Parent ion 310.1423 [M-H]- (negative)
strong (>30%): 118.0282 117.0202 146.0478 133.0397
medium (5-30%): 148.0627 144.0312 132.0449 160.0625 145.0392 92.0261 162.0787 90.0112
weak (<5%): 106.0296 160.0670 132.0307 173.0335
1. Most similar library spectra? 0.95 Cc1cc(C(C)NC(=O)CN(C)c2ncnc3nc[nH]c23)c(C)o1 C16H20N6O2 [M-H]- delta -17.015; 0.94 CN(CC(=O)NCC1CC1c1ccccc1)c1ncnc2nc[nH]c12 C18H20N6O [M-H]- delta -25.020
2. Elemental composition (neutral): C15H17N7O
3. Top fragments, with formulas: 160.0625 C7H6N5-; 148.0627 C6H6N5-; 146.0478 C6H4N5-; 144.0312 C6H2N5-; 133.0397 C7H5N2O-; 132.0449 C8H6NO-; 118.0282 C7H4NO-; 117.0202 C5HN4-
4. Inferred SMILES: CC(NC(=O)CN(C)c1ncnc2nc[nH]c12)c1ccccn1
5. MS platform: Bruker timsTOF Pro 2
6. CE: 60 eV
7. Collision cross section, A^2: 169.7
